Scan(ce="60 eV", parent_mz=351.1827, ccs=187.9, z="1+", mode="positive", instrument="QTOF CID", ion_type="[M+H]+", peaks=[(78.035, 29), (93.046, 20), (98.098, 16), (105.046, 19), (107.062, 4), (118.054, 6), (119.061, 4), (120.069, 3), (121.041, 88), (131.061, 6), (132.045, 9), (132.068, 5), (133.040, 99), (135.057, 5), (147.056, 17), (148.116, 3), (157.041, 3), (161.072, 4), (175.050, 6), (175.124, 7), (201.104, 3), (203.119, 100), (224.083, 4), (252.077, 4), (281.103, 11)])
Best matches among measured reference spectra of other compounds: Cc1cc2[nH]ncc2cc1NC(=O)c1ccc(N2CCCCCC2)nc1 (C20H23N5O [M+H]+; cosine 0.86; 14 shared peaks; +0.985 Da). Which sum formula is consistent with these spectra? C20H22N4O2. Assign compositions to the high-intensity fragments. 203.119 C12H15N2O+; 133.040 C7H5N2O+; 121.041 C6H5N2O+; 93.046 C5H5N2+; 78.035 C5H4N+. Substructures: amide; lactam; benzene ring; pyridine. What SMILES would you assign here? C1NC(=O)c2cc(NC(=O)c3ccc(N4CCCCCC4)nc3)ccc21. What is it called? 6-(azepan-1-yl)-N-(3-oxo-2,3-dihydro-1H-isoindol-5-yl)pyridine-3-carboxamide.
